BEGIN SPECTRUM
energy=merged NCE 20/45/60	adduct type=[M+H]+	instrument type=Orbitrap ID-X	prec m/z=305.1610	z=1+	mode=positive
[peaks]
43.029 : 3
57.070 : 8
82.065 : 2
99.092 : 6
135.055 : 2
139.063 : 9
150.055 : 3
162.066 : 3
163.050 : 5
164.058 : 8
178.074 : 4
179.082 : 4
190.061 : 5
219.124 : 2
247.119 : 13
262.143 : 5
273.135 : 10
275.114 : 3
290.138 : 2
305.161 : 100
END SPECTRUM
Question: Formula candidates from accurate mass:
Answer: C15H20N4O3 (+0.6 ppm), C13H22F2N4S (+1.3 ppm), C15H28O2S2 (+2.1 ppm); 13 CHNOPSFCl formulas within 5 ppm
Question: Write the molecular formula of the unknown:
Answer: C15H20N4O3
Question: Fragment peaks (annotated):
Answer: 275.114 C13H15N4O3+; 273.135 C14H17N4O2+; 247.119 C12H15N4O2+; 139.063 C7H9NO2+; 57.070 C4H9+
Question: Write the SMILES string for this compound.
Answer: COc1ccc(OC)c(Nc2nc(=O)c(C(C)(C)C)n[nH]2)c1
